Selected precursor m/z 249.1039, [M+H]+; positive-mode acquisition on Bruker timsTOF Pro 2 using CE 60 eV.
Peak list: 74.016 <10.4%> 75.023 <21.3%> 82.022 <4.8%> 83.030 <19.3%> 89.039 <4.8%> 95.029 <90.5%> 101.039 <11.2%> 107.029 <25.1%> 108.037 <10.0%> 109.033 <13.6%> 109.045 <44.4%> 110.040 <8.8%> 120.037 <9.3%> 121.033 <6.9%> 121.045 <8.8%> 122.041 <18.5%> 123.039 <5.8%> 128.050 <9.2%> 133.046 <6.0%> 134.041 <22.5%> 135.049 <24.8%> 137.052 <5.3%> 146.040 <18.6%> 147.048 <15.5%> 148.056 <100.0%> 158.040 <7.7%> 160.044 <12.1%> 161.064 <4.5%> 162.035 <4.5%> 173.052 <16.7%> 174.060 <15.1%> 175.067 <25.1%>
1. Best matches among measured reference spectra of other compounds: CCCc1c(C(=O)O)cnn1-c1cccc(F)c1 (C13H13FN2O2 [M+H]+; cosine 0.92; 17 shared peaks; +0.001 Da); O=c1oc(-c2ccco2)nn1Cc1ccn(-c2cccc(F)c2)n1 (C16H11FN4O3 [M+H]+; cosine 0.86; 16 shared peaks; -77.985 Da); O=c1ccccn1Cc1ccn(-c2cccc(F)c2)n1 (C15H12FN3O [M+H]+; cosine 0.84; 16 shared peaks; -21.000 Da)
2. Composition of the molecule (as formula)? C13H13FN2O2
3. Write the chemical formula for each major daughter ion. 175.067 C10H8FN2+, 174.060 C10H7FN2+, 173.052 C10H6FN2+, 160.044 C9H5FN2+, 146.040 C9H5FN+, 109.045 C7H6F+, 95.029 C6H4F+, 75.023 C6H3+
4. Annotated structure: CCCc1c(C(=O)O)cnn1-c1ccc(F)cc1
5. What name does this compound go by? 1-(4-fluorophenyl)-5-propyl-1H-pyrazole-4-carboxylic acid
